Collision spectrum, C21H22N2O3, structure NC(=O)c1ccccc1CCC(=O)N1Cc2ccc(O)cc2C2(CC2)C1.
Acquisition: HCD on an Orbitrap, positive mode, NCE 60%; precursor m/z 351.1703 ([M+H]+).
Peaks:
30-100%: m/z 103.054 [C8H7+], 131.049 [C9H7O+], 131.085 [C10H11+], 144.057 [C10H8O+], 159.081 [C11H11O+], 174.092 [C11H12NO+]
5-30%: m/z 91.054 [C7H7+], 115.054 [C9H7+], 130.065 [C9H8N+], 133.065 [C9H9O+], 141.070 [C11H9+], 146.060 [C9H8NO+], 148.076 [C9H10NO+], 159.044 [C10H7O2+], 169.076 [C11H9N2+], 176.107 [C11H14NO+]
